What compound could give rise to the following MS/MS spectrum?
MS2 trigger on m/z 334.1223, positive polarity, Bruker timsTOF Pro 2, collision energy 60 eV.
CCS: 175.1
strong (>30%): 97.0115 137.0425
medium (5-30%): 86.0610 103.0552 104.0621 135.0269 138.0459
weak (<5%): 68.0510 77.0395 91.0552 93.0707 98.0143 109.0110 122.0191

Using [M+H]+, the arithmetic 334.1223 - 1.0073 gives 333.1150 Da for M.
Accurate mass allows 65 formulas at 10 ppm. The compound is C16H19N3O3S (+0.9 ppm, 9 rings plus double bonds).
The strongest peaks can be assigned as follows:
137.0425 C8H9S+, loss of C8H11N3O3
135.0269 C8H7S+, loss of C8H13N3O3
122.0191 C7H6S+, loss of C9H14N3O3
97.0115 C5H5S+, loss of C11H15N3O3
86.0610 C4H8NO+, loss of C12H12N2O2S
With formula C16H19N3O3S, the structure that explains the spectrum is Cc1noc(C2CC(O)CN2C(=O)C2CCCc3sccc32)n1.
